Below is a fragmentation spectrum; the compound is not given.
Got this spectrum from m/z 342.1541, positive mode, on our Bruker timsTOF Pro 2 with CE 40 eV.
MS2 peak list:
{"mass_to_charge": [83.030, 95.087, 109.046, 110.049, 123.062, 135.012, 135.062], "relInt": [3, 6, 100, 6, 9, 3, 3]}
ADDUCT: [M+H]+
FORMULA: C17H24FNO3S
GROUPS: amide, benzene ring, aryl fluoride
SMILES: CCS(=O)(=O)CC(=O)NCC1(c2ccc(F)cc2)CCCCC1
